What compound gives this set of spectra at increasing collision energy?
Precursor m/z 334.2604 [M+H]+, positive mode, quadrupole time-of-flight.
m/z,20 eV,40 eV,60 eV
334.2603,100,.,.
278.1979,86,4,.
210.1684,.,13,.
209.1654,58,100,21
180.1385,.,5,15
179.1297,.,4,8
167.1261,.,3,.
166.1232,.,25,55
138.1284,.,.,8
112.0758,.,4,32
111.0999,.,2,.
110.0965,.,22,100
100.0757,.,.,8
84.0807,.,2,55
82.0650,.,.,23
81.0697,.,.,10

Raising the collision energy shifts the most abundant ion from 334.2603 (C18H32N5O+) to 110.0965 (C7H12N+).
fragments: 278.1979 C14H24N5O+, 209.1654 C12H21N2O+, 180.1385 C11H18NO+, 166.1232 C10H16NO+, 112.0758 C6H10NO+, 110.0965 C7H12N+, 84.0807 C5H10N+, 82.0650 C5H8N+
formula: C18H31N5O
smiles: CC(C)(C)n1ncnc1CN1CCC(CN2CCCCC2=O)CC1
